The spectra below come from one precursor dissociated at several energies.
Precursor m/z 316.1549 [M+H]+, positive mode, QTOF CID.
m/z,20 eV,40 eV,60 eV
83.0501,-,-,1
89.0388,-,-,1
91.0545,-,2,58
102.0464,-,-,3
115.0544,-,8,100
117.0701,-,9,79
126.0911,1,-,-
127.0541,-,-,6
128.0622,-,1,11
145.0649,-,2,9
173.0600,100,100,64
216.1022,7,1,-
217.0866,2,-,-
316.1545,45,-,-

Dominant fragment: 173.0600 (C11H9O2+) at low energy, 115.0544 (C9H7+) at high energy.
Neutral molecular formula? C18H21NO4
Annotated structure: Cc1c(C(=O)N2CCOC3COCCC32)oc2c(C)cccc12
